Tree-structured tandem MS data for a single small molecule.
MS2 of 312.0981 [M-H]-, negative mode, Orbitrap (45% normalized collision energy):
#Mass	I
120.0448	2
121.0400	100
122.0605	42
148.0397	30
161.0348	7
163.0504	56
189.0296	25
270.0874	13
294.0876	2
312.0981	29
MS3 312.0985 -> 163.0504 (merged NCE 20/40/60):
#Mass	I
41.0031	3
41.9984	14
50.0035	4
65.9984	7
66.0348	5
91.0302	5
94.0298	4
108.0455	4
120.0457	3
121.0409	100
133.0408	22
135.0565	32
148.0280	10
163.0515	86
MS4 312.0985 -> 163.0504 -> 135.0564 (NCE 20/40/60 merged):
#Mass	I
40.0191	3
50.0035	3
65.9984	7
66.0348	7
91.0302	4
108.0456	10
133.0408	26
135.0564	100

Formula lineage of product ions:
C16H14N3O4- -(C8H7NO2)-> C8H7N2O2- -(CO)-> C7H7N2O-
What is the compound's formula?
C16H15N3O4
Output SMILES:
Cc1cc(C)c(C(=O)Nc2ccc3c(c2)NC(=O)CO3)c(=O)[nH]1
